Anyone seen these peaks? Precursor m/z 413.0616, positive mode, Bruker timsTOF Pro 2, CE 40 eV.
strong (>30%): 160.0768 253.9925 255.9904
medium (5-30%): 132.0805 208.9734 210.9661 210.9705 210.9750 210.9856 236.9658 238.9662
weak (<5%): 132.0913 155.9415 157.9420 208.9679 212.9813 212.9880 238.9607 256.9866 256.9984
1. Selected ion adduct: [M+H]+
2. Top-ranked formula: C19H17BrN4O2
3. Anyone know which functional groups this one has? amide; lactam; benzene ring; pyridine; imidazole; aryl bromide
4. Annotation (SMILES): Cc1nc2ccc(Br)cn2c1C(=O)NC(C)c1ccc2c(c1)CC(=O)N2
